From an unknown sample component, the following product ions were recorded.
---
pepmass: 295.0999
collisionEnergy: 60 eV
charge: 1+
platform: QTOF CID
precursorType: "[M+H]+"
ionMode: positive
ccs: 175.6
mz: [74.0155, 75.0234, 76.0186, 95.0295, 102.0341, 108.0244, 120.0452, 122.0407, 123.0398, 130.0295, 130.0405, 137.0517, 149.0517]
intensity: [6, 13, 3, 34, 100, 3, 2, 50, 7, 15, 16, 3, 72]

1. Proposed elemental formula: C16H11FN4O
2. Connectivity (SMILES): N#Cc1cccc(C(=O)NCc2nc3cc(F)ccc3[nH]2)c1
